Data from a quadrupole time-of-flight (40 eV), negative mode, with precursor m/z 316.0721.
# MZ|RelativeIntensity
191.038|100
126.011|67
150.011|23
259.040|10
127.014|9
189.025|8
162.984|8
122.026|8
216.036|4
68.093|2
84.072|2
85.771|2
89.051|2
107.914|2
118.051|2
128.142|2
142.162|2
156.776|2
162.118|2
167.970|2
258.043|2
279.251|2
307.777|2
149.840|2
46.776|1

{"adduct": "[M-H]-", "neutral_mass": "317.0792", "formula": "C13H12ClN7O", "rdbe": "11", "smiles": "c1(C(=O)N(C)c2nnn[nH]2)cnn(-c2ccc(Cl)cc2)c1C"}
